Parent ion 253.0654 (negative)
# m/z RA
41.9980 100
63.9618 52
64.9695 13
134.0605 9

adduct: [M-H]-
neutral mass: 254.0725
formula: C11H14N2O3S
smiles: Cc1ccc(S(=O)(=O)NC2CC2)cc1C(N)=O
instrument: Orbitrap ID-X
collision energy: NCE 60
